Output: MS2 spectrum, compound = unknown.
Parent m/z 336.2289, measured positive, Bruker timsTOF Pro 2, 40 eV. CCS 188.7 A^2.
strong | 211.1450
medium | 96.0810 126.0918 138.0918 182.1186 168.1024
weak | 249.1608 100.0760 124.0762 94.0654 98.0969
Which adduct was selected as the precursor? [M+H]+
From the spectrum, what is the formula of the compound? C18H29N3O3
Any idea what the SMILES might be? CC(C)(C)c1cnc(CN2CCC(C(=O)N3CCOCC3)CC2)o1
